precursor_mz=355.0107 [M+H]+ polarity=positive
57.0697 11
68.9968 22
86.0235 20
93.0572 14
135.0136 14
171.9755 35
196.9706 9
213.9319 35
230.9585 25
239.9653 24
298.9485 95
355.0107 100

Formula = C14H15BrN2O2S
Precursor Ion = C14H16BrN2O2S+
Neutral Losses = C4H8 (butene) to 298.9485
Smiles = CC(C)CSc1nc(O)cc(=O)n1-c1ccc(Br)cc1
Instrument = Orbitrap ID-X, MSn scans merged into one pseudo-MS2
Collision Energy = merged NCE 20/30/40/60
